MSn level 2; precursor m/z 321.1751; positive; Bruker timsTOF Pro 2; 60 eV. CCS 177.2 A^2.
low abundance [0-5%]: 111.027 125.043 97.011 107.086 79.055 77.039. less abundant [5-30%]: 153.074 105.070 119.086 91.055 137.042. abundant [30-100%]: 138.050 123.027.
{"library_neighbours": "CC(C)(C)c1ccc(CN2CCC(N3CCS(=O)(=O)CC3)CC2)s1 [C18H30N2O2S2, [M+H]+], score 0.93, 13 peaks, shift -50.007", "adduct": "[M+H]+", "formula": "C16H24N4OS", "fragments": "153.074 C9H13S+; 138.050 C8H10S+; 137.042 C8H9S+; 125.043 C7H9S+; 123.027 C7H7S+; 97.011 C5H5S+", "smiles": "Cn1cnnc1C1CN(Cc2ccc(C(C)(C)C)s2)CCO1"}
